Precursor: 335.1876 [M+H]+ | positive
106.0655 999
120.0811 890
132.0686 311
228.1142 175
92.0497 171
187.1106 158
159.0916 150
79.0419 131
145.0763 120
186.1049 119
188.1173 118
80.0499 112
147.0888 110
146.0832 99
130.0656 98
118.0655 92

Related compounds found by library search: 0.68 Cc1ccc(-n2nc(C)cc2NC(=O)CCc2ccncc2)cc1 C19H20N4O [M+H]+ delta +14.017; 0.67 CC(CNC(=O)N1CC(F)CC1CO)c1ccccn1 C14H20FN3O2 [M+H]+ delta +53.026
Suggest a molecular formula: C20H22N4O
Structure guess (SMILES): Cc1cc(C)n(-c2cccc(NC(=O)CC(C)c3ccncc3)c2)n1
Instrument: Bruker timsTOF Pro 2
CE: 60 eV
Collision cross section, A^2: 173.3
